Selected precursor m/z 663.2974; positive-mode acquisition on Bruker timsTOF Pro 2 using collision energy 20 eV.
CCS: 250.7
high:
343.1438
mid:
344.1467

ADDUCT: [2M+Na]+
FORMULA: C17H21FN2O3
PRECURSOR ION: C34H42F2N4NaO6+
RDBE: 8
